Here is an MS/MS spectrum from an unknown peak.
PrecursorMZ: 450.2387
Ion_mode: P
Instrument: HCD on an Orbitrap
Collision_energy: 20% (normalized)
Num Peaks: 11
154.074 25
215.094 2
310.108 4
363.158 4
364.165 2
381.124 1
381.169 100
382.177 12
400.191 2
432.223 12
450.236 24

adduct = [M+H]+
formula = C26H31N3O4
smiles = C=CC(C)(C)C1(CC2NC(=O)C3CCCN3C2=O)C(=O)Nc2cc3c(cc21)C=CC(C)(C)O3
name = Asperversiamide H
